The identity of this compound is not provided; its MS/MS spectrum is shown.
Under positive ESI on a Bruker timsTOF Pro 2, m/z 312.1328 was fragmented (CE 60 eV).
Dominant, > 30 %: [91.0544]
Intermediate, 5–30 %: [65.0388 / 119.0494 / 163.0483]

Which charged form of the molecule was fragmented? [M+H]+. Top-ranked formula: C15H16F3N3O. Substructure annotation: amide, benzene ring, imidazole, trifluoromethyl. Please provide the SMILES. Cc1cccc(C(=O)N(C)Cc2nccn2CC(F)(F)F)c1.
